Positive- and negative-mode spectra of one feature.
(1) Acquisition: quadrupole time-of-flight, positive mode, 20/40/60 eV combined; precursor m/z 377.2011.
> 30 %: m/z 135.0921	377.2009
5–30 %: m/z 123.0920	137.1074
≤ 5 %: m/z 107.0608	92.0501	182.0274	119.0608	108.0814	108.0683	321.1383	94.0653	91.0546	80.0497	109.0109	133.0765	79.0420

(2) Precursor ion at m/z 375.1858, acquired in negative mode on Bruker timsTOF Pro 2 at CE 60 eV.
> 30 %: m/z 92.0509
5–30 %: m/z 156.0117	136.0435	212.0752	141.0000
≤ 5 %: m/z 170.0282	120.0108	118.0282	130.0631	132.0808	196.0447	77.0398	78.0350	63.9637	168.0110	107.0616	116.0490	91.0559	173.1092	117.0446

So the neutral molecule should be 376.1938 from 377.2011 as [M+H]+, 376.1931 from 375.1858 as [M-H]-.
1. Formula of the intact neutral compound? C19H28N4O2S
2. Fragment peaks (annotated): from the [M+H]+ precursor, 137.1074 C8H13N2+, 135.0921 C8H11N2+, 123.0920 C7H11N2+, 107.0608 C6H7N2+, 92.0501 C6H6N+
3. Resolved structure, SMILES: c1cc(N(C)C)c(CNCc2ccccc2S(=O)(=O)NC(C)(C)C)cn1
